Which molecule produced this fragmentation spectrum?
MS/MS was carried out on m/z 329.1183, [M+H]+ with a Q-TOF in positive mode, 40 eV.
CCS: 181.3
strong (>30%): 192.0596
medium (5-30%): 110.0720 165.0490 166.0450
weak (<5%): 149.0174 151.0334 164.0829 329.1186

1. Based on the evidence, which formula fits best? C15H16N6OS
2. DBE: 11
3. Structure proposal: c1(N2CCC(Nc3ncnc4c(C)csc34)C2=O)cnn(C)c1
4. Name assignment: 1-(1-methyl-1H-pyrazol-4-yl)-3-({7-methylthieno[3,2-d]pyrimidin-4-yl}amino)pyrrolidin-2-one
